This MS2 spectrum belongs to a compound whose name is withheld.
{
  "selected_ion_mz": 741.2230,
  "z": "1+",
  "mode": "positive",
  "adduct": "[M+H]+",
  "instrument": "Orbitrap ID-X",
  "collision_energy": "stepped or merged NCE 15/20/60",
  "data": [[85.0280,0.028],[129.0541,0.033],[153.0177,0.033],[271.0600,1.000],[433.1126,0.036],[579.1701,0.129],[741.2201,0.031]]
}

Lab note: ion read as [M+H]+, so M = 741.2230 - 1.0073 = 740.2157 Da.
Q: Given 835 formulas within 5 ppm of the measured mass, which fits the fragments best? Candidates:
C27H41FN6O13S2 0.0 ppm, 100%
C31H36N10O8S2 -0.2 ppm, 100%
C33H40O19 -0.9 ppm, 100%
Equal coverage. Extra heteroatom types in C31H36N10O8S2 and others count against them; C33H40O19 stands (-0.9 ppm, RDBE 14).
Interpretation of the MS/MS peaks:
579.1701 C27H31O14+, loss of an anhydrohexose (C6H10O5)
433.1126 C21H21O10+, loss of C12H20O9
271.0600 C15H11O5+, loss of C18H30O14
153.0177 C7H5O4+, loss of C26H36O15; flavonoid A-ring RDA ion (1,3A+)
129.0541 C6H9O3+, loss of C27H32O16
Substructure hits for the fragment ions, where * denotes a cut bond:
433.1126 *OCC1OC(Oc2cc(O)c3c(=O)cc(-c4ccc(O)cc4)oc3c2)C(O*)C(O)C1O
271.0600 *Oc1cc(O)c2c(=O)cc(-c3ccc(O)cc3)oc2c1
Verdict: Apigenin-7-O-(2G-rhamnosyl)gentiobioside, formula C33H40O19, SMILES CC1OC(OC2C(Oc3cc(O)c4c(=O)cc(-c5ccc(O)cc5)oc4c3)OC(COC3OC(CO)C(O)C(O)C3O)C(O)C2O)C(O)C(O)C1O.
What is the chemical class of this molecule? Phenylpropanoids and polyketides / Flavonoids
